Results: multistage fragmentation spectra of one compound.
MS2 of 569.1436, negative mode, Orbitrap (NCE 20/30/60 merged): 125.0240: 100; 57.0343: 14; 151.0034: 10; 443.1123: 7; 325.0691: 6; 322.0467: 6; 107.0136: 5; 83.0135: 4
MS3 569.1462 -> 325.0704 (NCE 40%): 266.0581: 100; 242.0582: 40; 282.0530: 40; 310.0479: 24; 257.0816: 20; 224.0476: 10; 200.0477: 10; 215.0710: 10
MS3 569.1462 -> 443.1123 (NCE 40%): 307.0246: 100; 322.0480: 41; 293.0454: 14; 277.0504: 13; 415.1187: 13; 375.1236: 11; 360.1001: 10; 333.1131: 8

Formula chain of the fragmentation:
C32H25O10- -(C14H12O4)-> C18H13O6-
C32H25O10- -(C6H6O3)-> C26H19O7-
Precursor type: [M-H]-
Best-fit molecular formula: C32H26O10
What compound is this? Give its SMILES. COc1ccc(C2Oc3cc(O)cc(O)c3C(=O)C2C2C(=O)c3c(O)cc(O)cc3OC2c2ccc(OC)cc2)cc1
Which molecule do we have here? (-)-CHAMAEJASMENIN B
